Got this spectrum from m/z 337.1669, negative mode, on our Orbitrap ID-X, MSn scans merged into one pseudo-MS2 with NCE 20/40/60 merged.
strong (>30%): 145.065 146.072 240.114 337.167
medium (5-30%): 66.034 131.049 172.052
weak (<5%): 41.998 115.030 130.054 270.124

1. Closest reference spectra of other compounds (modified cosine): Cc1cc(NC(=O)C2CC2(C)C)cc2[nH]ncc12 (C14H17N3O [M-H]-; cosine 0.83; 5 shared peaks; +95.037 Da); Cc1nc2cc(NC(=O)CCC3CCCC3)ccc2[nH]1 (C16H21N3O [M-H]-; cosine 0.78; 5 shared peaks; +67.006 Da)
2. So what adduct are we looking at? [M-H]-
3. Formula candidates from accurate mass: C19H22N4O2 (-0.3 ppm), C11H24ClFN8O (-1.1 ppm), C11H26N6O4S (+1.6 ppm), C16H28F2O3S (+4.3 ppm); 19 CHNOPSFCl formulas within 5 ppm
4. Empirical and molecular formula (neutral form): C19H22N4O2
5. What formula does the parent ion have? C19H21N4O2-
6. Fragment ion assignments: 240.114 C14H14N3O-; 172.052 C9H6N3O-; 146.072 C8H8N3-; 145.065 C8H7N3-; 131.049 C7H5N3-
7. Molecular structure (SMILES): Cc1nc2ccc(NC(=O)CC3(n4cccc4)CCOCC3)cc2[nH]1
